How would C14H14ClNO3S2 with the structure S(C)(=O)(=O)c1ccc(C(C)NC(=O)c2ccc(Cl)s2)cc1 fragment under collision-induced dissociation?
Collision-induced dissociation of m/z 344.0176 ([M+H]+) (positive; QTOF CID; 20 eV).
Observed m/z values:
183.048 <100> [C9H11O2S+]
161.978 <94> [C5H5ClNOS+]
121.065 <22>
144.951 <13> [C5H2ClOS+]
344.019 <12> [C14H15ClNO3S2+]
